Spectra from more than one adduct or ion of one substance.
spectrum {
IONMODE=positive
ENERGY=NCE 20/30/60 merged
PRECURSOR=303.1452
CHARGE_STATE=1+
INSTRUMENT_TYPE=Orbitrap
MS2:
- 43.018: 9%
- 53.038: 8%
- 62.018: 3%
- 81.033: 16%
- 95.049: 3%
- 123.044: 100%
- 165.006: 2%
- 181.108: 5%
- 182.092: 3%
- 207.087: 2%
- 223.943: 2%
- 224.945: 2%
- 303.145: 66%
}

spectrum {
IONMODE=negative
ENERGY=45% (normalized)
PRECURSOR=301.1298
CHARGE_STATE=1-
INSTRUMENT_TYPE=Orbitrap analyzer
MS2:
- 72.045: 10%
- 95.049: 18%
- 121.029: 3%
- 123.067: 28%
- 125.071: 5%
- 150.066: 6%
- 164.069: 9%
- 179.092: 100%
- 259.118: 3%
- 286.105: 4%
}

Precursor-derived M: 302.1379 from 303.1452 as [M+H]+, 302.1371 from 301.1298 as [M-H]-.
{"formula": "C15H18N4O3", "fragments": "from the [M+H]+ precursor, 181.108 C8H13N4O+; 123.044 C7H7O2+; 81.033 C5H5O+; 53.038 C4H5+; 43.018 C2H3O+", "smiles": "Cc1cc(C(=O)Nc2nn(C)c3c2CC(C)C(=O)N3)c(C)o1"}
